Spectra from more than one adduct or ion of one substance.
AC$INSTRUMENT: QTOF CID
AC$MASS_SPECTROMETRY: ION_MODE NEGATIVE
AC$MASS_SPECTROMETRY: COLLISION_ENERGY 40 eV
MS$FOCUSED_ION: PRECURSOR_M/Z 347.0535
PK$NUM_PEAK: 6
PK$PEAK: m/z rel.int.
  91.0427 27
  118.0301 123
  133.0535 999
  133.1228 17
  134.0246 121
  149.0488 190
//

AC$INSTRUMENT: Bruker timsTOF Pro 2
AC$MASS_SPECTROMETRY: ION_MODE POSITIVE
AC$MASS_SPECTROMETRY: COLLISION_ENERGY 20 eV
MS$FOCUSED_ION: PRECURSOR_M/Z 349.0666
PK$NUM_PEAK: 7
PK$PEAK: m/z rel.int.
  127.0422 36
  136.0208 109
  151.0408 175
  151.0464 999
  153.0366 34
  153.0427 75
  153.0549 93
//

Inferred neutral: 348.0608 from 347.0535 as [M-H]-; 348.0593 from 349.0666 as [M+H]+
Which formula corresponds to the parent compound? C16H16N2O3S2
For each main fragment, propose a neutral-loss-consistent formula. from the [M-H]- precursor, 133.0535 C8H7NO-; 118.0301 C7H4NO-
Structure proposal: CC(=O)Nc1ccc(S(=O)(=O)N2CCSc3ccccc32)cc1
Name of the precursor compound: N-[4-(3,4-dihydro-2H-1,4-benzothiazine-4-sulfonyl)phenyl]acetamide
